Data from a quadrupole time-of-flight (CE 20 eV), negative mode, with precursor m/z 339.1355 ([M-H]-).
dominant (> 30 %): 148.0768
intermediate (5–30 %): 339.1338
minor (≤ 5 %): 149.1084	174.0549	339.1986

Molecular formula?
C19H20N2O4
What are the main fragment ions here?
174.0549 C10H8NO2-; 148.0768 C9H10NO-
Which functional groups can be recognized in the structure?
ester; amide; methoxy; benzene ring
Annotation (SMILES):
COC(=O)c1ccc(C)c(NC(=O)Cc2ccc(NC(C)=O)cc2)c1
